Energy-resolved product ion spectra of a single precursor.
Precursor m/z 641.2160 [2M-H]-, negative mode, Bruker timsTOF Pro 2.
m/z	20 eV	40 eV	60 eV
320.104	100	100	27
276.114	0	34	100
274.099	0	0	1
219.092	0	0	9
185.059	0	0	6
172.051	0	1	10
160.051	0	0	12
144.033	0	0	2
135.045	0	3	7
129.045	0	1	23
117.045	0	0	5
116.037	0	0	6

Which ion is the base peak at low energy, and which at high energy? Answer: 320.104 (C18H14N3O3-) and 276.114 (C17H14N3O-), respectively.
{"fragments": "320.104 C18H14N3O3-, 276.114 C17H14N3O-, 129.045 C8H5N2-", "formula": "C18H15N3O3", "smiles": "O=C(O)c1ccc(CCNC(=O)c2ccc3nccnc3c2)cc1"}
